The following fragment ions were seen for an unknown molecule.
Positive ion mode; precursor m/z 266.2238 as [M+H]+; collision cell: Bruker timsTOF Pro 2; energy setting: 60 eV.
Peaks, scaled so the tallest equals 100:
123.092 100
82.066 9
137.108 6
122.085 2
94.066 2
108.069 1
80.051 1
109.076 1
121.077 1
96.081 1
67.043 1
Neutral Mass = 265.2154
Precursor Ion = C15H28N3O+
Fragments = 137.108 C8H13N2+, 123.092 C7H11N2+, 82.066 C5H8N+
Formula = C15H27N3O
Rdbe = 4
Groups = amide, pyrazole
Name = N,N-dipropyl-3-(1,3,5-trimethyl-1H-pyrazol-4-yl)propanamide
Smiles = CCCN(CCC)C(=O)CCc1c(C)nn(C)c1C
